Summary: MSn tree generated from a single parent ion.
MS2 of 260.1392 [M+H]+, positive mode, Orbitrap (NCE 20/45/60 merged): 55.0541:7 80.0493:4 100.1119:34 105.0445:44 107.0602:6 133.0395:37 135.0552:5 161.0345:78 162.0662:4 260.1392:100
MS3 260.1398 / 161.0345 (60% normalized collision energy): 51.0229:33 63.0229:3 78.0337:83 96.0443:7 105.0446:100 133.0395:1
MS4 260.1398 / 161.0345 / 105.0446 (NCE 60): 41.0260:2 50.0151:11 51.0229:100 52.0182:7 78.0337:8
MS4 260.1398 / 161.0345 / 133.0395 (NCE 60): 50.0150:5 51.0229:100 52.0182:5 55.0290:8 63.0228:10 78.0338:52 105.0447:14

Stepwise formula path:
C14H18N3O2+, minus C6H13N gives C8H5N2O2+, minus C2O2 gives C6H5N2+
C14H18N3O2+, minus C6H13N gives C8H5N2O2+, minus CO gives C7H5N2O+
{"formula": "C14H17N3O2", "smiles": "O=C1Cc2c(C(=O)N3CCCCCC3)ccnc2N1"}
